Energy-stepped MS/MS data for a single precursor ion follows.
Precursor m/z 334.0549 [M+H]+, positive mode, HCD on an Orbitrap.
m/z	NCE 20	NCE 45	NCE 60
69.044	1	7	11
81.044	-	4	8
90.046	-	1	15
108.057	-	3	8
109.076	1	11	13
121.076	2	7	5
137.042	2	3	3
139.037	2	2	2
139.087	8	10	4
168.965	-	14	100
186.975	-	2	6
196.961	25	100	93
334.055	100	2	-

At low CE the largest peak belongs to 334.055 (C15H17BrN3O+); by high CE, 168.965 (C7H6Br+) is largest.
Determine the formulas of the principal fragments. 196.961 C8H6BrO+; 168.965 C7H6Br+; 109.076 C6H9N2+; 90.046 C7H6+; 69.044 C3H5N2+
What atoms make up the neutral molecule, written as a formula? C15H16BrN3O
Structural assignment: Cc1c(Br)cccc1C(=O)N1CC(Cn2ccnc2)C1
